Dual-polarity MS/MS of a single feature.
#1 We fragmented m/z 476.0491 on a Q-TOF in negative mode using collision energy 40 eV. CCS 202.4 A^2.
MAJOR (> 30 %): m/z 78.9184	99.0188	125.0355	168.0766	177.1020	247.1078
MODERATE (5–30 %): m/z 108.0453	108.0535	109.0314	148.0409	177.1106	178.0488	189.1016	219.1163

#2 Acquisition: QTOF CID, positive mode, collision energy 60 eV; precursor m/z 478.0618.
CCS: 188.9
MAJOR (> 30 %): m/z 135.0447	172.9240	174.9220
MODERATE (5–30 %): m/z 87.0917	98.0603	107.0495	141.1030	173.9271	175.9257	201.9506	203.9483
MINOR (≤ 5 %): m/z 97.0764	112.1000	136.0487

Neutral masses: 477.0564 from 476.0491 as [M-H]-, 477.0545 from 478.0618 as [M+H]+.
From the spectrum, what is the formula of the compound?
C20H20BrN3O6
Key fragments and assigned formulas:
from the [M-H]- precursor, 247.1078 C13H15N2O3-; 168.0766 C7H10N3O2-; 125.0355 C5H5N2O2-; 99.0188 C3H3N2O2-; 78.9184 Br-
Which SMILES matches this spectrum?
O=C(NCC(=O)N1CCN(C(=O)C2COc3ccccc3O2)CC1)c1ccc(Br)o1
